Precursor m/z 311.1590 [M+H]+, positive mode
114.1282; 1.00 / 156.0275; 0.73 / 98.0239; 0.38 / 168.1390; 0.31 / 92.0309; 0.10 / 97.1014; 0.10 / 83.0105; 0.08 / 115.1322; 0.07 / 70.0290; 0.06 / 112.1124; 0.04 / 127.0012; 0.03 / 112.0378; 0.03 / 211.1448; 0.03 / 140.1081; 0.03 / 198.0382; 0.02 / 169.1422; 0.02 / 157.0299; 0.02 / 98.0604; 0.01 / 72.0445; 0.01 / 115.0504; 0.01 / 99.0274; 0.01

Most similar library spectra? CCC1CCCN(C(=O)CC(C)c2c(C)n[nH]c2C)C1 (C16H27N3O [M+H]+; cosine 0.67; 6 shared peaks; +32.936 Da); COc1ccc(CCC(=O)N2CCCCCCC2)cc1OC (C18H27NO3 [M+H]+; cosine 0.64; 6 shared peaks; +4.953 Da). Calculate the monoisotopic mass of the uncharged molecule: 310.1504. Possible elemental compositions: C10H23ClN6O3 (-0.9 ppm), C13H21F3N2O3 (+4.2 ppm), C21H20F2 (-5.1 ppm), C16H26N2S2 (-6.5 ppm), C16H18N6O (-8.0 ppm); 30 CHNOPSFCl formulas within 10 ppm. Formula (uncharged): C13H21F3N2O3. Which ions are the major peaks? 156.0275 C4H5F3NO2+, 114.1282 C7H16N+, 98.0239 C4H4NO2+. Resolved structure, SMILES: O=C(CCNC(=O)OCC(F)(F)F)N1C(C)CCCC1C. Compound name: 2,2,2-trifluoroethyl N-[3-(2,6-dimethylpiperidin-1-yl)-3-oxopropyl]carbamate. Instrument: Bruker timsTOF Pro 2. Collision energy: 40 eV. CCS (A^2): 169.6.
